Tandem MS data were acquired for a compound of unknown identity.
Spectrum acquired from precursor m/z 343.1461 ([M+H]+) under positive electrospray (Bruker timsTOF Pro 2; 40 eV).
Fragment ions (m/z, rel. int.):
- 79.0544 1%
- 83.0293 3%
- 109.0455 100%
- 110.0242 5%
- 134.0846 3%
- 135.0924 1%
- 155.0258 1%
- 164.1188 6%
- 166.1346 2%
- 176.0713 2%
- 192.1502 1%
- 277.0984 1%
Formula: C19H19FN2O3
Smiles: c1cc(F)cc(CN(C)C(=O)CN2C(=O)C3C4C=CC(C4)C3C2=O)c1
Name: 2-{3,5-dioxo-4-azatricyclo[5.2.1.0,2,6]dec-8-en-4-yl}-N-[(3-fluorophenyl)methyl]-N-methylacetamide
